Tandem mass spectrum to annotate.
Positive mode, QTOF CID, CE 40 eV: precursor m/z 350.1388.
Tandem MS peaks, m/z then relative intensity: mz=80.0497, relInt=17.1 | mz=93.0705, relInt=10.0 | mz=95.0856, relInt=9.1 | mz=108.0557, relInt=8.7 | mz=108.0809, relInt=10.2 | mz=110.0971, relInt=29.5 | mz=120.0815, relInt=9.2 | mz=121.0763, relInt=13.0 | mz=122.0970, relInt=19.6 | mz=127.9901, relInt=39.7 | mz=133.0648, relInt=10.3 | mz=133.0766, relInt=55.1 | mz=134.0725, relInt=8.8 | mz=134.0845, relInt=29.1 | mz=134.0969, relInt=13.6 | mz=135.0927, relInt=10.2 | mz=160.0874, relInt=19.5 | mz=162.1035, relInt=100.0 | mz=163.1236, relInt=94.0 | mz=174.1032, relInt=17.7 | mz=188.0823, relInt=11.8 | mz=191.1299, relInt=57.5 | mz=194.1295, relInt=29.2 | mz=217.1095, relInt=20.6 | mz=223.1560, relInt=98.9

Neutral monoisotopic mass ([M+H]+): 350.1388 - 1.0073 = 349.1315 Da
There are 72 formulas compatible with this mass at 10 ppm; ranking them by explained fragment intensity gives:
C14H19N7O2S -1.6 ppm, 100%
C16H20ClN5O2 +2.8 ppm, 100%
C15H20N5O3P +3.3 ppm, 100%
C14H16FN7O3 +4.7 ppm, 100%
Both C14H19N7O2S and C16H20ClN5O2 rationalize the MS/MS pattern to the same extent, and the correct formula is C16H20ClN5O2 (+2.8 ppm, RDBE 9).
Proposed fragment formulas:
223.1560 C11H19N4O+, loss of C5H2ClNO
191.1299 C10H15N4+, loss of C6H6ClNO2
163.1236 C10H15N2+, loss of C6H6ClN3O2
162.1035 C9H12N3+, loss of C7H9ClN2O2
133.0766 C8H9N2+, loss of C8H12ClN3O2
Assign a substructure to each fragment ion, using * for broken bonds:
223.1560 *N1CC(c2nc(COC)n[nH]2)C(C2CC2)C1
191.1299 *Cc1n[nH]c(C2CN(*)CC2C2CC2)n1
Structure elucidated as C1CC1C1CN(C(=O)c2cc(Cl)c[nH]2)CC1c1nc(COC)n[nH]1; its formula is C16H20ClN5O2.
